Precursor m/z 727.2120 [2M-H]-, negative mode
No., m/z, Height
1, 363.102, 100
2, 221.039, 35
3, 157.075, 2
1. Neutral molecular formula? C17H20N2O5S
2. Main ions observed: 221.039 C10H9N2O2S-
3. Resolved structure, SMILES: Cc1ccc2cccnc2c1S(=O)(=O)NCC1(C(=O)O)CCOCC1
4. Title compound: 4-[(7-methylquinoline-8-sulfonamido)methyl]oxane-4-carboxylic acid
5. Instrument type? Bruker timsTOF Pro 2
6. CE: 40 eV
7. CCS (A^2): 251.8
